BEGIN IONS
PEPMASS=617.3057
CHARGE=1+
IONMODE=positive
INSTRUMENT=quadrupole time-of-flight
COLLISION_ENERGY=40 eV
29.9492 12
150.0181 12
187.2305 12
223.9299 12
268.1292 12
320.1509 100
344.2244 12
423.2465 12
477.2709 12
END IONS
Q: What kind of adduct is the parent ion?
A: [2M+Na]+
Q: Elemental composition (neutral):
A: C16H19N5O
Q: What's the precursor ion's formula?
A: C32H38N10NaO2+
